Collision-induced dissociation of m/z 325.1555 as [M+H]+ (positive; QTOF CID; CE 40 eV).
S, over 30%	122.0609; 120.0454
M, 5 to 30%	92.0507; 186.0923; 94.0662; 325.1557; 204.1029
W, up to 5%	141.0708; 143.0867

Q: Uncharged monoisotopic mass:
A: 324.1474
Q: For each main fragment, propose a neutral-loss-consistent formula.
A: 186.0923 C12H12NO+; 122.0609 C7H8NO+; 120.0454 C7H6NO+; 94.0662 C6H8N+; 92.0507 C6H6N+
Q: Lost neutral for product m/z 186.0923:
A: C7H9NO2
Q: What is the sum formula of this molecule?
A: C19H20N2O3
Q: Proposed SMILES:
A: Cc1ccc(C(=O)N2CCC(c3ccccc3C(=O)O)CC2)cn1
Q: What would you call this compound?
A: 2-[1-(6-methylpyridine-3-carbonyl)piperidin-4-yl]benzoic acid
